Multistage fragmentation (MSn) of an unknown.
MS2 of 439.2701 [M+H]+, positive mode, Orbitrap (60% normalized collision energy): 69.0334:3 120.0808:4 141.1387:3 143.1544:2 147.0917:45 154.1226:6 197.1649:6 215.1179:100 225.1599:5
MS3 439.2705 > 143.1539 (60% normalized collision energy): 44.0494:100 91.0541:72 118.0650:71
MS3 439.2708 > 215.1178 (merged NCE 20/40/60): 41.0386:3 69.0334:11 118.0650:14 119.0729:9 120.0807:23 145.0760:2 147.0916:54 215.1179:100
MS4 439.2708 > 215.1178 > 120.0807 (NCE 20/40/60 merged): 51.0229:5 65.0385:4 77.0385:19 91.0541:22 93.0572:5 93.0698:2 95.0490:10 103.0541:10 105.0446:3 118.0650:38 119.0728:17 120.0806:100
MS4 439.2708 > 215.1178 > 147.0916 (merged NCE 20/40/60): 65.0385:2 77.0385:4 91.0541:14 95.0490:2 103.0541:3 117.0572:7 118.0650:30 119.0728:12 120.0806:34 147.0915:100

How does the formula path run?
C25H35N4O3+ -(C17H16N2O3)-> C8H19N2+
C25H35N4O3+ -(C12H20N2O2)-> C13H15N2O+ -(C5H5NO)-> C8H10N+
C25H35N4O3+ -(C12H20N2O2)-> C13H15N2O+ -(C4H4O)-> C9H11N2+
{"formula": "C25H34N4O3", "smiles": "CCCCN1CCN(C(=O)C2CC(=O)N(c3ccc4c(c3)CCN4C(=O)C3CC3)C2)CC1", "name": "4-(4-BUTYLPIPERAZINE-1-CARBONYL)-1-(1-CYCLOPROPANECARBONYL-2,3-DIHYDRO-1H-INDOL-5-YL)PYRROLIDIN-2-ONE"}
